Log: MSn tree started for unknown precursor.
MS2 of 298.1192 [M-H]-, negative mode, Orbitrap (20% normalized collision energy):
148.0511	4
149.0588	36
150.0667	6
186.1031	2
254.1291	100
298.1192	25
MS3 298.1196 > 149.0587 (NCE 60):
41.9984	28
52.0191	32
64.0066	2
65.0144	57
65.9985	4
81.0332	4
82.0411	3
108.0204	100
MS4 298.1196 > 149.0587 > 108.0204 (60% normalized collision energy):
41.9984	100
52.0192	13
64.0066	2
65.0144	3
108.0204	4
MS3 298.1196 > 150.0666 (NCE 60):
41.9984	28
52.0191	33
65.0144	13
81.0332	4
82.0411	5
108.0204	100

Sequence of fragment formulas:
C16H16N3O3- -(C9H9O2)-> C7H7N3O- -(C3H5)-> C4H2N3O-
C16H16N3O3- -(C9H8O2)-> C7H8N3O-
Which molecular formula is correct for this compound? C16H17N3O3
Candidate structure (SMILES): OC(=O)C1(C(=O)Nc2ccn(C(C)c3ccccc3)n2)CC1
